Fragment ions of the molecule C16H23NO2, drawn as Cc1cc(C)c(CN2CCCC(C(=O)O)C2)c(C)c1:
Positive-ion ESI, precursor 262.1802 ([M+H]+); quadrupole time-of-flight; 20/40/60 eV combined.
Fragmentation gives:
mz,intensity,formula
262.181,4,C16H24NO2+
133.102,100,C10H13+
118.078,3,C9H10+
117.071,5,C9H9+
115.055,4,C9H7+
105.071,10,C8H9+
91.055,6,C7H7+
77.040,2,C6H5+
